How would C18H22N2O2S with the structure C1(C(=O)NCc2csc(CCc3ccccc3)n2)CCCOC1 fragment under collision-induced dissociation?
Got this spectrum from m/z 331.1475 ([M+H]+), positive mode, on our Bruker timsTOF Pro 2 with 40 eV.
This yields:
w (≤ 5 %): m/z 67.055 [C5H7+],132.081,161.042,187.045 [C11H9NS+]
m (5–30 %): m/z 70.995,85.065 [C5H9O+],168.081,169.089,204.067
s (> 30 %): m/z 202.069 [C12H12NS+]
